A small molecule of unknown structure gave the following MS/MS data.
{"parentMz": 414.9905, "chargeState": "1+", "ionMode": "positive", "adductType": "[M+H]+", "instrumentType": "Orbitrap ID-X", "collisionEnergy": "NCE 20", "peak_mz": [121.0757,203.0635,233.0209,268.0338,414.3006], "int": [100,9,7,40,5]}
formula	C15H14N2O4S4
smiles	c1ccc(S(=O)(=O)Nc2c(C)cccc2NS(=O)(=O)c2cccs2)s1
